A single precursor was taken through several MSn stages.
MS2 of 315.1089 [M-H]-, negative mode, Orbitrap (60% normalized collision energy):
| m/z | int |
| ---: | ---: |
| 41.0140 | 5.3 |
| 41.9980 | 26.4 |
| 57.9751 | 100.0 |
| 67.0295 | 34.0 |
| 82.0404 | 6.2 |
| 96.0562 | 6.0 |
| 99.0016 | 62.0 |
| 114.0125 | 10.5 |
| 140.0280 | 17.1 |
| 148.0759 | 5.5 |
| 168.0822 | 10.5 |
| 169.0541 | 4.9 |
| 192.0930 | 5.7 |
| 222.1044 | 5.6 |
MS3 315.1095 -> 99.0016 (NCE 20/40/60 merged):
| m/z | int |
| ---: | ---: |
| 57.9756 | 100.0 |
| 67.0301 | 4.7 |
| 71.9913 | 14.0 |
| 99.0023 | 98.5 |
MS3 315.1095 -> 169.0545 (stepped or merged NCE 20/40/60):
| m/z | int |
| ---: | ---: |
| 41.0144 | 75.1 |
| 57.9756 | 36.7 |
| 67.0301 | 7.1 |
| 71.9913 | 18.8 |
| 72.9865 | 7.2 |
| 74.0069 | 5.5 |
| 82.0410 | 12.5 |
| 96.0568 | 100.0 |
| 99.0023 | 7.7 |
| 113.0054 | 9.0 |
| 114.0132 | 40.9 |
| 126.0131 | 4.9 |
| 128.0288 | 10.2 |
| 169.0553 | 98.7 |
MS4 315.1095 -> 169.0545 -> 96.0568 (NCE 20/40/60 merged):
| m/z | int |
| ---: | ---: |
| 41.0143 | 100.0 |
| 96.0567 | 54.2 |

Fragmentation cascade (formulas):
C13H17F2N4OS- -(C10H14F2N2O)-> C3H3N2S-
C13H17F2N4OS- -(C7H8F2O)-> C6H9N4S-
What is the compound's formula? C13H18F2N4OS. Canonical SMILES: Cc1nnc(N2CC(NC(=O)C3CCC(F)(F)CC3)C2)s1.
